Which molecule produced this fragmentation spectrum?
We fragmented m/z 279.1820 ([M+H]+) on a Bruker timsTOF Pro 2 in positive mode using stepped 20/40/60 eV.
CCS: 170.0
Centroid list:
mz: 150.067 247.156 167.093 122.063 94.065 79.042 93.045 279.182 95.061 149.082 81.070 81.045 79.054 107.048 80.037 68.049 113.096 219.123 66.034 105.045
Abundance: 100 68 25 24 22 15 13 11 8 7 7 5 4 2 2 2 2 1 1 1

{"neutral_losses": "CH4O (methanol) to 247.156", "formula": "C14H22N4O2", "smiles": "COC1(C(C)NC(=O)c2ccc(N(C)C)nn2)CCC1"}
